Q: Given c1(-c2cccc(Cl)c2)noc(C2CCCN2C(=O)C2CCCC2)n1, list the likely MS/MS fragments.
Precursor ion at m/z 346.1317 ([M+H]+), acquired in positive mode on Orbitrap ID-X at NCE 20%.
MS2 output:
strong [> 30 %]: 69.0697 [C5H9+], 70.0650 [C4H8N+], 250.0743 [C12H13ClN3O+]. medium [5–30 %]: 97.0647 [C6H9O+], 166.1226 [C10H16NO+], 346.1316 [C18H21ClN3O2+].
